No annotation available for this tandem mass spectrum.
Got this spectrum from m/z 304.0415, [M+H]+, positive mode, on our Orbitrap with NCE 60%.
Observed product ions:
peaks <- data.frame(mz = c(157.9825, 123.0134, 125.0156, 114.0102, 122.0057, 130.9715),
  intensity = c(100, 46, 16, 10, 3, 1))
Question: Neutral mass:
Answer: 303.0345
Question: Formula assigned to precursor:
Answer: C13H11ClN5S+
Question: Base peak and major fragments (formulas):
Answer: 157.9825 C6H5ClNS+; 125.0156 C7H6Cl+; 123.0134 C6H5NS+
Question: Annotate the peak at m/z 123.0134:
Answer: C6H5NS+
Question: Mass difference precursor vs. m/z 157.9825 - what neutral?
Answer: C7H6N4
Question: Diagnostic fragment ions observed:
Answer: 125.0156 = chlorobenzyl
Question: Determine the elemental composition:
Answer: C13H10ClN5S
Question: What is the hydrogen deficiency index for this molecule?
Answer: 11
Question: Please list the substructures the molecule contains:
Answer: aniline nitrogen; benzene ring; aryl chloride
Question: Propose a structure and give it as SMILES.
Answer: Nc1ccc(Sc2nnnn2-c2ccccc2)c(Cl)c1
